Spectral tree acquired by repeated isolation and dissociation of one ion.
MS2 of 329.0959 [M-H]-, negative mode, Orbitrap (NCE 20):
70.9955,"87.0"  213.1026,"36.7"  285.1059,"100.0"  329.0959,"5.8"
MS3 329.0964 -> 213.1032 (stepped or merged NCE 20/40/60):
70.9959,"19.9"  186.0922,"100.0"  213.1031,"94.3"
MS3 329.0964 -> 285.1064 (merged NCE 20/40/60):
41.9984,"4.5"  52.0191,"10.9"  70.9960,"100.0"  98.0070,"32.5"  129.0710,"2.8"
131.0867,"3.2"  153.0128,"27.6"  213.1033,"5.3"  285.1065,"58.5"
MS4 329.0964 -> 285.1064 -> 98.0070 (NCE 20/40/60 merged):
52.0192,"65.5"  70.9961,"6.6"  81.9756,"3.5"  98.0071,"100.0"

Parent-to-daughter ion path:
C17H17N2O3S- -(CO2)-> C16H17N2OS- -(C12H13NO)-> C4H4NS-
FORMULA	C17H18N2O3S
SMILES	Cc1nc(CNC(=O)C2CCCc3ccccc32)sc1C(=O)O
